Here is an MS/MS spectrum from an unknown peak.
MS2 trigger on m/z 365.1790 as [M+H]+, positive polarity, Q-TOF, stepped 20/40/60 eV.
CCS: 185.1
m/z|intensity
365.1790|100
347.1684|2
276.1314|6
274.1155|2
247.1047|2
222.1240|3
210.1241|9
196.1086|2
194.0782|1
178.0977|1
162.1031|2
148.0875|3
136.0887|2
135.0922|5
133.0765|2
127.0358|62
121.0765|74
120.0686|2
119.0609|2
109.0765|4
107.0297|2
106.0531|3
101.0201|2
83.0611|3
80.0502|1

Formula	C18H22F2N4O2
Groups	amide, methoxy, tertiary amine, benzene ring, pyrrolidine, imidazole, aryl fluoride
Smiles	c1cc(F)cc(F)c1CN1CC(NC(=O)COC)C(c2nccn2C)C1
